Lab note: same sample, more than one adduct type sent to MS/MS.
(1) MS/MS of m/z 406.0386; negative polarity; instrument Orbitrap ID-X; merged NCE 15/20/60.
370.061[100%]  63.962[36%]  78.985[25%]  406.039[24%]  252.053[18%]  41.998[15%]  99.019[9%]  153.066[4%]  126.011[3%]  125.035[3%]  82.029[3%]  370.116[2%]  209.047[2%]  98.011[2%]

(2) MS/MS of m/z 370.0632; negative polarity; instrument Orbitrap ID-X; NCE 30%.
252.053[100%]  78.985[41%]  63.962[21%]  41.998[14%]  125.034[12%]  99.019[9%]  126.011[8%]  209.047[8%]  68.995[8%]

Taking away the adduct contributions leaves 371.0692 from 406.0386 as [M+Cl]-, 371.0705 from 370.0632 as [M-H]-.
Empirical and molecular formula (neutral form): C15H18ClN3O4S
Annotated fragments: from the [M-H]- precursor, 126.011 C6H5ClN-; 99.019 C3H3N2O2-; 41.998 CNO-
SMILES: O=C(CN1CCN(c2cccc(Cl)c2)C1=O)NC1CCS(=O)(=O)C1
